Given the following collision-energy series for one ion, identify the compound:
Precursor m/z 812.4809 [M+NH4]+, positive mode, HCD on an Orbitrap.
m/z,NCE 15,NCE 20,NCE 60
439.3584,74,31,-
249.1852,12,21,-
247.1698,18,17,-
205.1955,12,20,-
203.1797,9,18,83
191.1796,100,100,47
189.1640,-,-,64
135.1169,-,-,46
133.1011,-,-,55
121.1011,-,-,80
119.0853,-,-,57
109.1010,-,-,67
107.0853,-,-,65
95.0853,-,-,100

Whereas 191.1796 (C14H23+) is the most intense fragment under gentle conditions, 95.0853 (C7H11+) prevails under harsh ones.
FRAGMENTS	439.3584 C30H47O2+; 249.1852 C16H25O2+; 247.1698 C16H23O2+; 205.1955 C15H25+; 203.1797 C15H23+; 191.1796 C14H23+; 189.1640 C14H21+; 135.1169 C10H15+
FORMULA	C42H66O14
SMILES	CC1(C)CCC2(C(=O)OC3OC(CO)C(O)C(O)C3O)CCC3(C)C(=CCC4C5(C)CCC(OC6OC(C(=O)O)C(O)C(O)C6O)C(C)(C)C5CCC43C)C2C1
NAME	Wedelin
REPORTED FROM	Panax japonicus, Chenopodium quinoa, among others
